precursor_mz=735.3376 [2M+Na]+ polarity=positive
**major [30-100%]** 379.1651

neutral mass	356.1736
formula	C20H24N2O4
instrument	Bruker timsTOF Pro 2
collision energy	stepped 20/40/60 eV
ccs	282.9
